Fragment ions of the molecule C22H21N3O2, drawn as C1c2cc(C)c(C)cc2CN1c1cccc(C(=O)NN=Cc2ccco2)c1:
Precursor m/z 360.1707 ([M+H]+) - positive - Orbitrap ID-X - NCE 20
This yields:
# DOMINANT (over 30%)
250.1222 / 360.1699
# INTERMEDIATE (5 to 30%)
81.0334 / 94.0286 / 224.1433 / 248.1304 / 249.1383 / 265.1332 / 292.1441 / 342.1597
# MINOR (up to 5%)
278.1288
